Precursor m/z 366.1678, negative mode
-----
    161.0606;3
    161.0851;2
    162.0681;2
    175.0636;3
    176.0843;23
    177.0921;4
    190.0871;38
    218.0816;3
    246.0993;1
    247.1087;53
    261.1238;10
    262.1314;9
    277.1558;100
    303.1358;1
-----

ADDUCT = [M+HCOO]-
FORMULA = C16H23N3O4
SMILES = C=CCc1cc(CNC(=O)C(C)NC(N)=O)cc(OC)c1OC
NAME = 2-(carbamoylamino)-N-{[3,4-dimethoxy-5-(prop-2-en-1-yl)phenyl]methyl}propanamide
INSTRUMENT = Bruker timsTOF Pro 2
COLLISION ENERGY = 40 eV
CCS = 189.4
